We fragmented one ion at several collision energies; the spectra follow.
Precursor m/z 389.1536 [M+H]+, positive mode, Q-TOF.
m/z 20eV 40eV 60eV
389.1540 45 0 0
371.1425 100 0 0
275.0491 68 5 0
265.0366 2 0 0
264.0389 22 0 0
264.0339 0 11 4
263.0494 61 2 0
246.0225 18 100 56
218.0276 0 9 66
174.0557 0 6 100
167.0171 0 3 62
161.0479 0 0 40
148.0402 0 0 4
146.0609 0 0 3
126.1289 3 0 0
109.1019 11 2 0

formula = C20H24N2O4S
smiles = CCCC1(O)CCN(C(=O)c2csc(-c3ccc4c(c3)OCCO4)n2)CC1
